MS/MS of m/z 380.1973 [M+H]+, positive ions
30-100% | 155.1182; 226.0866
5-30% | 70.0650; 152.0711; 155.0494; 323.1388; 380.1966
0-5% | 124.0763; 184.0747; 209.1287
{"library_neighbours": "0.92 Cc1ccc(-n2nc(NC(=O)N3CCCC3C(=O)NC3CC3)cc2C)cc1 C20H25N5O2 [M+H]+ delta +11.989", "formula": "C22H25N3O3", "diagnostic_ions": "70.0650 = pyrrolinium (proline/pyrrolidine immonium)", "smiles": "O=C(NCCC(=O)N1CCCC1C(=O)NC1CC1)c1ccc2ccccc2c1", "instrument": "Bruker timsTOF Pro 2", "collision_energy": "20 eV", "ccs": "194.0"}
